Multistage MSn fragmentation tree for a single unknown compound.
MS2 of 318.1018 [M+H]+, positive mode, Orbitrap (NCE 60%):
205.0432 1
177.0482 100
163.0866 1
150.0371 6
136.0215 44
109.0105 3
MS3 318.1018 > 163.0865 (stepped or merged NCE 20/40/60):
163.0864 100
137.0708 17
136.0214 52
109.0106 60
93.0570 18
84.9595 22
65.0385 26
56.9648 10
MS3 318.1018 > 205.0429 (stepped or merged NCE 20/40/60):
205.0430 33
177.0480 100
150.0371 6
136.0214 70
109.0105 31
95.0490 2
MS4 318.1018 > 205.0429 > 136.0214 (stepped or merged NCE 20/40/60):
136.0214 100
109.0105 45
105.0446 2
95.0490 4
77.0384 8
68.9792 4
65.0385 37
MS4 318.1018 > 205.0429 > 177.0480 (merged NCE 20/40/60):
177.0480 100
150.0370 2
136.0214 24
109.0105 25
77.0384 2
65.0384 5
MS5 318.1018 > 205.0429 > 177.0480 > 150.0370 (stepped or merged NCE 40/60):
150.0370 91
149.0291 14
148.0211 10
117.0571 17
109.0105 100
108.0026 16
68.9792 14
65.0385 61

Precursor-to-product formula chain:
C14H16N5O2S+ -(C4H7N3O)-> C10H9N2OS+ -(C3H3NO)-> C7H6NS+
C14H16N5O2S+ -(C4H7N3O)-> C10H9N2OS+ -(CO)-> C9H9N2S+ -(CHN)-> C8H8NS+
Determine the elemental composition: C14H15N5O2S
Can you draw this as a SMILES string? Cc1noc(CNC(=O)CN(C)c2nc3ccccc3s2)n1
